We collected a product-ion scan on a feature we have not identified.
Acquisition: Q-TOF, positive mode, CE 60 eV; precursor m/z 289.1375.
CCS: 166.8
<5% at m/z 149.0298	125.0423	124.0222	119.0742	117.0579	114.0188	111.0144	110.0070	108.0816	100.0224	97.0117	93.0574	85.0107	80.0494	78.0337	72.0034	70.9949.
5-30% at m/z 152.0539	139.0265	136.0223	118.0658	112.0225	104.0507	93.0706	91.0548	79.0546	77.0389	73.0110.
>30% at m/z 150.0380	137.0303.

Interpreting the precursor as [M+H]+ gives M = 289.1375 - 1.0073, i.e. 288.1302 Da.
Tolerance 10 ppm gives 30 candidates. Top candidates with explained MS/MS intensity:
C13H21FN2O2S -1.9 ppm, 98%
C16H20N2OS +2.0 ppm, 98%
C9H17FN8S +7.4 ppm, 98%
Same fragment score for C16H20N2OS and C9H17FN8S; reported formula C16H20N2OS (error +2.0 ppm, RDBE 8).
Main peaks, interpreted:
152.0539 C8H10NS+, loss of C8H11NO
150.0380 C8H8NS+, loss of C8H13NO
137.0303 C7H7NS+, loss of C9H14NO
136.0223 C7H6NS+, loss of C9H15NO
112.0225 C5H6NS+, loss of C11H15NO
91.0548 C7H7+, loss of C9H14N2OS
77.0389 C6H5+, loss of C10H16N2OS
Conclusion: N-[cyclopropyl(5-methyl-1,3-thiazol-2-yl)methyl]bicyclo[2.2.1]hept-5-ene-2-carboxamide, C16H20N2OS, Cc1cnc(C(NC(=O)C2CC3C=CC2C3)C2CC2)s1.
